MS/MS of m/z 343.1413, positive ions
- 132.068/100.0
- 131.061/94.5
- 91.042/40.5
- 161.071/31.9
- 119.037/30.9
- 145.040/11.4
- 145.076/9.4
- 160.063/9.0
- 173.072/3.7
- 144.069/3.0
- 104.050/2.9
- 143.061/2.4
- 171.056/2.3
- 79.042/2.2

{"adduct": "[M+H]+", "neutral_mass": "342.1328", "formula": "C17H18N4O4", "fragments": "173.072 C10H9N2O+; 161.071 C9H9N2O+; 160.063 C9H8N2O+; 145.076 C9H9N2+; 145.040 C8H5N2O+; 132.068 C8H8N2+; 131.061 C8H7N2+", "groups": "methoxy; pyridine", "smiles": "COC1(c2nnc(COc3cc4cnccc4nc3C)o2)CCOC1", "instrument": "Bruker timsTOF Pro 2", "collision_energy": "60 eV", "ccs": "183.4"}
